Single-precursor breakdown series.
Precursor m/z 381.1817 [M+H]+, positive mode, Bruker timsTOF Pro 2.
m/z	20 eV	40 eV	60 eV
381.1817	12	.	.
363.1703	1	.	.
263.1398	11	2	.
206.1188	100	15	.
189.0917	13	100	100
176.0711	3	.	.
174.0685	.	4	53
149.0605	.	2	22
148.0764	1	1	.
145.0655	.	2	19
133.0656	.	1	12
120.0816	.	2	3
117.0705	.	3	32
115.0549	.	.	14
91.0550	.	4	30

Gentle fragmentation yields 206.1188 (C12H16NO2+) as the main ion, while stronger fragmentation makes 189.0917 (C12H13O2+) the main ion.
Formula	C22H24N2O4
Smiles	O=C(Cc1ccccc1)NCC(=O)N1CCCC1c1cccc2c1OCCO2
Name	N-{2-[2-(2,3-dihydro-1,4-benzodioxin-5-yl)pyrrolidin-1-yl]-2-oxoethyl}-2-phenylacetamide
